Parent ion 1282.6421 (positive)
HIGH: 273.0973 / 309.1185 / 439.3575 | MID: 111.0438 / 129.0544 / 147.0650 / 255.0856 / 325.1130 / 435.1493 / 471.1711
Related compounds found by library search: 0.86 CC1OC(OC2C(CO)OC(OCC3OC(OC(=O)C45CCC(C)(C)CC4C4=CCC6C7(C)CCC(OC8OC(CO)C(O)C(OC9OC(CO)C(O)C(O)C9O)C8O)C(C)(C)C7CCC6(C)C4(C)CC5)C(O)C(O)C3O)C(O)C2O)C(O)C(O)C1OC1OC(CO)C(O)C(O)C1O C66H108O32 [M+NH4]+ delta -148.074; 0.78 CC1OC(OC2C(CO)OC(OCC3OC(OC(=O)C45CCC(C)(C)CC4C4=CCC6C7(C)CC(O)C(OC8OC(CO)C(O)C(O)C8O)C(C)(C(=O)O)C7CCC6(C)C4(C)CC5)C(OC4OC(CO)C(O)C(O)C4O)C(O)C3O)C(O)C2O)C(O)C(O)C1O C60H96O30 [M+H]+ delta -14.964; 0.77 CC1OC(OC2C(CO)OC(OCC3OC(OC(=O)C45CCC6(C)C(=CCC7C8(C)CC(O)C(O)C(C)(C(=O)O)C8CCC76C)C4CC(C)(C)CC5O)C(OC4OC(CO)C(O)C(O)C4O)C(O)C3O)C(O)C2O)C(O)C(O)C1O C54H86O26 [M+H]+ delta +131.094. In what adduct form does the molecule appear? [M+NH4]+. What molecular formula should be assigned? C60H96O28. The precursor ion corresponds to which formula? C60H100NO28+. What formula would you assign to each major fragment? 471.1711 C18H31O14+; 435.1493 C18H27O12+; 325.1130 C12H21O10+; 309.1185 C12H21O9+; 273.0973 C12H17O7+; 147.0650 C6H11O4+; 129.0544 C6H9O3+; 111.0438 C6H7O2+. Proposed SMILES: CC1OC(OC2C(CO)OC(OCC3OC(OC(=O)C45CCC(C)(C)CC4C4=CCC6C7(C)CCC(OC8OC(C(=O)O)C(O)C(OC9OC(CO)C(O)C(O)C9O)C8O)C(C)(C)C7CCC6(C)C4(C)CC5)C(O)C(O)C3O)C(O)C2O)C(O)C(O)C1O. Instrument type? Orbitrap ID-X. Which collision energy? NCE 15%.
